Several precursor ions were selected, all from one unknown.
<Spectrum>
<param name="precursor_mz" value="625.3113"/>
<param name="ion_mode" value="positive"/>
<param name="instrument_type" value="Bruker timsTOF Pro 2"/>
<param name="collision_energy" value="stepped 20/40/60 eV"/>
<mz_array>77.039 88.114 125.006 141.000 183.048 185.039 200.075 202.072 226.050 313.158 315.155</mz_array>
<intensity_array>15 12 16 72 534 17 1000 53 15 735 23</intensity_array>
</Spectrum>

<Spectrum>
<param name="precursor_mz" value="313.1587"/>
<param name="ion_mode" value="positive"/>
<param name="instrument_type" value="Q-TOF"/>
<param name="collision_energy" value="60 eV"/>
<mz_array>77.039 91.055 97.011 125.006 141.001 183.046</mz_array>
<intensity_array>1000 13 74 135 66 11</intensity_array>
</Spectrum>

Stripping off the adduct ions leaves 312.1520 from 625.3113 as [2M+H]+; 312.1514 from 313.1587 as [M+H]+.
Formula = C15H24N2O3S
Fragments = from the [2M+H]+ precursor, 313.158 C15H25N2O3S+, 200.075 C9H14NO2S+, 183.048 C9H11O2S+, 141.000 C6H5O2S+
Smiles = CC(C)C(C)NC(=O)NCCCS(=O)(=O)c1ccccc1
